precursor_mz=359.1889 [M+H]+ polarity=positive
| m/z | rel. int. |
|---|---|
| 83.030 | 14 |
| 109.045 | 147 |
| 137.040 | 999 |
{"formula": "C19H23FN4O2", "diagnostic_ions": "109.045 = fluorobenzyl", "groups": "amide; benzene ring; pyrimidine; aryl fluoride", "smiles": "CCOc1ccnc(N2CCCN(C(=O)c3ccc(F)cc3C)CC2)n1", "instrument": "Bruker timsTOF Pro 2", "collision_energy": "40 eV", "ccs": "180.3"}
